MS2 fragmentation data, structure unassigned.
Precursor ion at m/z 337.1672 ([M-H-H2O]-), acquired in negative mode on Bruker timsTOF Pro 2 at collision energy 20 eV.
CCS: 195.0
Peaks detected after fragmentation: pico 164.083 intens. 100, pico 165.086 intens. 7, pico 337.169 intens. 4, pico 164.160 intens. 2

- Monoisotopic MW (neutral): 356.1848
- Precursor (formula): C19H21N4O2-
- Assign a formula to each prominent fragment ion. 164.083 C8H10N3O-
- Suggest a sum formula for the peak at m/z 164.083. C8H10N3O-
- Which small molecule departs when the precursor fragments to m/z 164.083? C11H11NO
- What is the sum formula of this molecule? C19H24N4O3
- Index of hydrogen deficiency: 10
- Substructure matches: amide, tertiary amine, benzene ring, piperidine, pyrazole
- 2D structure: CN1CCCC(CNC(=O)c2cccc3c2OCO3)C1c1ccnn1C
- Identify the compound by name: N-{[(2R,3S)-1-methyl-2-(1-methyl-1H-pyrazol-5-yl)piperidin-3-yl]methyl}-1,3-dioxaindane-4-carboxamide
